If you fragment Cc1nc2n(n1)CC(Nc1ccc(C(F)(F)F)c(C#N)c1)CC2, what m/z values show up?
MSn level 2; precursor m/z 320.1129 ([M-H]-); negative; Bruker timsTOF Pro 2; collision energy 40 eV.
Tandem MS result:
# mass	rel. int.
300.103	0.10
280.102	0.27
205.061	0.21
186.041	0.08
185.063	0.19
185.031	1.00
165.026	0.07
145.025	0.14
145.020	0.13
96.056	0.05
CCS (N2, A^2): 170.1
